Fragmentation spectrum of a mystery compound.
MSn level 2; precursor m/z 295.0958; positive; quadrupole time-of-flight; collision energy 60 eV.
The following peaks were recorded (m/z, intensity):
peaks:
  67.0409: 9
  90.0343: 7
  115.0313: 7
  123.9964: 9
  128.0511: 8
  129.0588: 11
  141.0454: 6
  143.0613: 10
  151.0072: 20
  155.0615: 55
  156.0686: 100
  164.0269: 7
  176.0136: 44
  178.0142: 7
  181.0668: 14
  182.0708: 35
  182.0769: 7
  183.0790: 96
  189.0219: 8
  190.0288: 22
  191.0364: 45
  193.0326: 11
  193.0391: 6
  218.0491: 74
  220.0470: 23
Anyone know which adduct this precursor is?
[M+H]+
Neutral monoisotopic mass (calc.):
294.0884
Parent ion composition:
C13H16ClN4O2+
Annotate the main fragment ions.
218.0491 C11H9ClN3+; 189.0219 C10H6ClN2+; 151.0072 C7H4ClN2+; 123.9964 C6H3ClN+; 67.0409 C4H5N+
Deduce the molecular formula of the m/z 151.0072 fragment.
C7H4ClN2+
Identify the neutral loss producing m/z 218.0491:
C2H7NO2
Which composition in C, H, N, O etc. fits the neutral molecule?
C13H15ClN4O2
Rings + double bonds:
8
What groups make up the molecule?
amide, methoxy, aniline nitrogen, nitrile, pyridine, pyrrolidine, aryl chloride
Report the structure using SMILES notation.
c1nc(N2CC(OC)CC2C(N)=O)c(C#N)c(C)c1Cl
